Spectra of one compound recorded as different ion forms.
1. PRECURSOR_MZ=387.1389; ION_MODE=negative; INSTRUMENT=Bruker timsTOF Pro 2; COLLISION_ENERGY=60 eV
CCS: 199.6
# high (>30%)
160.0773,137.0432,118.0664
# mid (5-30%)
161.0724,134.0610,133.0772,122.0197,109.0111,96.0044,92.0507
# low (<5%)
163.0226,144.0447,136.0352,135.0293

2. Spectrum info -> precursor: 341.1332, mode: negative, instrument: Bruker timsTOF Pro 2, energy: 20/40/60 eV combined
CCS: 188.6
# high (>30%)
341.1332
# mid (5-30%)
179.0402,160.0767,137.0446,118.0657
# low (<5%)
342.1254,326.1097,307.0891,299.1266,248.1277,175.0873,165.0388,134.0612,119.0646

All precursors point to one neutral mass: 342.1407 from 387.1389 as [M+HCOO]-, 342.1405 from 341.1332 as [M-H]-.
Formula	C19H22N2O2S
Fragments	from the [M-H]- precursor, 326.1097 C18H18N2O2S-; 179.0402 C9H9NOS-; 160.0767 C10H10NO-; 137.0446 C8H9S-; 118.0657 C8H8N-
Smiles	CC(=O)Nc1cccc(C(C)NC(=O)C2CC2c2ccc(C)s2)c1
